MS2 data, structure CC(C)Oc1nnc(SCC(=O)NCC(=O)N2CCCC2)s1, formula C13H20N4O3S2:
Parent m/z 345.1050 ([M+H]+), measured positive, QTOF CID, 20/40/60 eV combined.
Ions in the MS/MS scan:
| m/z | rel. int. |
|---|---|
| 71.0241 | 6 |
| 72.0810 | 100 |
| 84.0809 | 7 |
| 87.0013 | 9 |
| 112.0761 | 6 |
| 129.1026 | 48 |
| 146.9684 | 19 |
| 153.1024 | 3 |
| 169.0974 | 3 |
| 174.9634 | 54 |
| 176.9592 | 5 |
| 217.0111 | 7 |
| 231.9852 | 10 |
| 303.0583 | 47 |
| 305.0544 | 6 |
| 345.1046 | 4 |
